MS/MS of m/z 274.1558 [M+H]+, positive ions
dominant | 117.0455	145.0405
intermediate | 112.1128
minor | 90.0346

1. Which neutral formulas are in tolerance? C8H19N9S (+0.4 ppm), C7H21ClFN7O (+1.9 ppm), C15H19N3O2 (+2.9 ppm), C13H24NO3P (-3.1 ppm), C8H16FN9O (+8.6 ppm); 13 CHNOPSFCl formulas within 10 ppm
2. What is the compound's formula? C15H19N3O2
3. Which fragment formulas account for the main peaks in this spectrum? 145.0405 C8H5N2O+, 117.0455 C7H5N2+, 112.1128 C7H14N+
4. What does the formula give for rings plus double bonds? 8
5. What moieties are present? amide; alcohol; pyridine; piperidine
6. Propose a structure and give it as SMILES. CCC1(O)CCCN(C(=O)c2cc3cccnc3[nH]2)C1
7. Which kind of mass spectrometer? Bruker timsTOF Pro 2
8. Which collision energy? 40 eV
9. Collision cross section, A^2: 165.1
